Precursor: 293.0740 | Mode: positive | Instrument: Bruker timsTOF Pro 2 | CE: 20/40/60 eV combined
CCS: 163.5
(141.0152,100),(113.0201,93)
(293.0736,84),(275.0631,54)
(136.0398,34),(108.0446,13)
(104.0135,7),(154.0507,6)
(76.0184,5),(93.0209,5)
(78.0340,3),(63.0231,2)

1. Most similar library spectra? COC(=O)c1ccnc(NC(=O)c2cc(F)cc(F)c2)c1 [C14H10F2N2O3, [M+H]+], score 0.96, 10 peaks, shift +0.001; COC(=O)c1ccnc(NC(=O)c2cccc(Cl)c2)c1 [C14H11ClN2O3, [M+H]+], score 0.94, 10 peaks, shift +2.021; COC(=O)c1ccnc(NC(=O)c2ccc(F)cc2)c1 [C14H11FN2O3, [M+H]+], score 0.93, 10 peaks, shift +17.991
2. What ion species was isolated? [M+H]+
3. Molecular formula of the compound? C14H10F2N2O3
4. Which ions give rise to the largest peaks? 275.0631 C14H9F2N2O2+, 141.0152 C7H3F2O+, 136.0398 C7H6NO2+, 113.0201 C6H3F2+, 108.0446 C6H6NO+
5. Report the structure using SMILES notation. COC(=O)c1ccnc(NC(=O)c2ccc(F)c(F)c2)c1
